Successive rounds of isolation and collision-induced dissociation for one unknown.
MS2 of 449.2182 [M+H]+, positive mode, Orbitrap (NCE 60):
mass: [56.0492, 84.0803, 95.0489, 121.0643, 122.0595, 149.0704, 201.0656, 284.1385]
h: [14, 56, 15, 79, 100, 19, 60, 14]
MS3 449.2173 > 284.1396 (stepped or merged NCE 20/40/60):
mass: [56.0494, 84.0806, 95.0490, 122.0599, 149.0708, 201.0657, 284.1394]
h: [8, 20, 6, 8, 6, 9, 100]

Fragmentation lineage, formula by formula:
C25H29N4O4+ -(C9H11NO2)-> C16H18N3O2+
{"formula": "C25H28N4O4", "name": "1-[1-(4-METHOXYPHENYL)-6-OXO-1,6-DIHYDROPYRIDAZIN-3-YL]-N-[(3-METHOXYPHENYL)METHYL]PIPERIDINE-3-CARBOXAMIDE", "smiles": "c1ccc(OC)cc1CNC(=O)C1CCCN(c2ccc(=O)n(-c3ccc(OC)cc3)n2)C1"}
